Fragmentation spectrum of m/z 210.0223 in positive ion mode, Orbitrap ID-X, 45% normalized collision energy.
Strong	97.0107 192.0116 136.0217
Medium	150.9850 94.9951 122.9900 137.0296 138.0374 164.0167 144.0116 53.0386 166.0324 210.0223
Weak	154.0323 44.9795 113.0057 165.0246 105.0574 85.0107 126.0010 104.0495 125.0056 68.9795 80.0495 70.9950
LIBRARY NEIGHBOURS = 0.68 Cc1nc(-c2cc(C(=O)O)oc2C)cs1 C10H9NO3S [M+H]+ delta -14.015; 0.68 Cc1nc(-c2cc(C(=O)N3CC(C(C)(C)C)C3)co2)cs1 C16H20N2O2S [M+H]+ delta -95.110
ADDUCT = [M+H]+
NEUTRAL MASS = 209.0147
CANDIDATE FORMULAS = C7HF2N5O (+0.5 ppm), C9H7NO3S (+1.7 ppm), C7H9F2NS2 (+2.8 ppm), C9H5ClFN3 (-2.8 ppm), C6H8FNO4S (-3.7 ppm)
FORMULA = C9H7NO3S
FRAGMENTS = 192.0116 C9H6NO2S+, 137.0296 C7H7NS+, 136.0217 C7H6NS+
SMILES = Cc1nc(-c2cc(C(=O)O)co2)cs1
